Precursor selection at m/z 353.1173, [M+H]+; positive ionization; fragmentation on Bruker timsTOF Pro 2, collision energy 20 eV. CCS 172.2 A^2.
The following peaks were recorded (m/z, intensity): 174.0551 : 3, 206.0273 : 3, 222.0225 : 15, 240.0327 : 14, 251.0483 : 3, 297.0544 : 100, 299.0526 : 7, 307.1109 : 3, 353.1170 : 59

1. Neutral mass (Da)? 352.1093
2. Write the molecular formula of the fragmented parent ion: C16H21N2O5S+
3. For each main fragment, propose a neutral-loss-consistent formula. 297.0544 C12H13N2O5S+, 222.0225 C10H8NO3S+, 206.0273 C10H8NO2S+
4. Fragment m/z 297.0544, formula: C12H13N2O5S+
5. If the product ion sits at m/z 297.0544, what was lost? C4H8
6. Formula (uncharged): C16H20N2O5S
7. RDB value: 8
8. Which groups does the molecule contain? carboxylic acid; methoxy; sulfonamide; benzene ring; pyridine
9. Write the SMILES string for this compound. CCC(C)N(CC(=O)O)S(=O)(=O)c1ccc(OC)c2cccnc12
10. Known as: 2-[N-(butan-2-yl)-5-methoxyquinoline-8-sulfonamido]acetic acid
